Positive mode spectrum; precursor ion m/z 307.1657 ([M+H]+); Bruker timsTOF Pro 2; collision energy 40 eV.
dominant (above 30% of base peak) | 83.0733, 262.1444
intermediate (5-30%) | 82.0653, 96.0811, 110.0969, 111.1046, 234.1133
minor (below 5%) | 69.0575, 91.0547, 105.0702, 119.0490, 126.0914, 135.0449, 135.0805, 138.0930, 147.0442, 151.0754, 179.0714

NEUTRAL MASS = 306.1580
PRECURSOR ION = C16H23N2O4+
FORMULA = C16H22N2O4
SMILES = COC(=O)c1ccc(OCCN2CCCCC2C(N)=O)cc1
